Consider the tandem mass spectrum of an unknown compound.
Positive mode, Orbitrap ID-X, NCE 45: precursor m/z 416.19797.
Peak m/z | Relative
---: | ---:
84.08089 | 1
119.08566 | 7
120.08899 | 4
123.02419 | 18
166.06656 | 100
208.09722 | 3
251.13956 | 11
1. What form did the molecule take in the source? [M+H]+
2. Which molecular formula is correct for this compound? C22H26FN3O4
3. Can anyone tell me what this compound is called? Flesinoxan
4. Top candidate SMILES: O=C(NCCN1CCN(c2cccc3c2OCC(CO)O3)CC1)c1ccc(F)cc1
